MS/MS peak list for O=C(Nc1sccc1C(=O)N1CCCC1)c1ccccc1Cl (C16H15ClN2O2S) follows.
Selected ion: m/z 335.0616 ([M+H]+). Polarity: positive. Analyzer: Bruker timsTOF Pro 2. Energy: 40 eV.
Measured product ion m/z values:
- above 30% of base peak: 138.9951 [C7H4ClO+]
- 5-30%: 72.0811 [C4H10N+]	110.9999 [C6H4Cl+]	263.9888 [C12H7ClNO2S+]
